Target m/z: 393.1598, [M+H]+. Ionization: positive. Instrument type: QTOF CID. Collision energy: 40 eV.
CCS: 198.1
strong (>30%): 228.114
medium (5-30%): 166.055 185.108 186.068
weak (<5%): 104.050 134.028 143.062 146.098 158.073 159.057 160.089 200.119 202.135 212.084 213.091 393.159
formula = C18H24N4O4S
groups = methoxy; urea; benzene ring; pyrazole
smiles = COC1CS(=O)(=O)CC1NC(=O)Nc1cnn(-c2ccccc2)c1C(C)C
